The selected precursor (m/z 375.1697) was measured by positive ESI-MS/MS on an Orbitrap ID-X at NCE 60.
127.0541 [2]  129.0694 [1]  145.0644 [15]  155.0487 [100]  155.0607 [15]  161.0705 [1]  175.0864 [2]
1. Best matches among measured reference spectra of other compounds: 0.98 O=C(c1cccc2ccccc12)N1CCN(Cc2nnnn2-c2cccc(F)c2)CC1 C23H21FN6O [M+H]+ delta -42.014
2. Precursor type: [M+H]+
3. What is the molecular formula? C23H22N2O3
4. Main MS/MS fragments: 155.0607 C10H7N2+; 155.0487 C11H7O+; 145.0644 C10H9O+
5. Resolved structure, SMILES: O=C1CCCCN1c1ccc(NC(=O)c2cccc3ccccc23)cc1OC
